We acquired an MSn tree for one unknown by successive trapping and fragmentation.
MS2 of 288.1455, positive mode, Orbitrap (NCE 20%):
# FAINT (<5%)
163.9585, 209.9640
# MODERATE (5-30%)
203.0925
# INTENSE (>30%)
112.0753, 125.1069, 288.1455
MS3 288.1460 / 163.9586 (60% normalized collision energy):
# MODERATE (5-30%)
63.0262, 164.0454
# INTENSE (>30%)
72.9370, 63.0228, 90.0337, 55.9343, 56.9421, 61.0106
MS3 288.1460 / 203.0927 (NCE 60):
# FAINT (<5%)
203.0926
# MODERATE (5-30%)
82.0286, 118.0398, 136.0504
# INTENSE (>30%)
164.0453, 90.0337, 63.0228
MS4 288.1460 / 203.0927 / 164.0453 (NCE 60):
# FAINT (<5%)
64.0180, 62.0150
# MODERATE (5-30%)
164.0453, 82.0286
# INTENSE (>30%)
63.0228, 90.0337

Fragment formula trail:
C14H18N5O2+, minus C4H7NO gives C10H11N4O+
1. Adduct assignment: [M+H]+
2. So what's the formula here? C14H17N5O2
3. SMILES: CN(CCN1CCCC1=O)C(=O)c1cccc2ncnn12
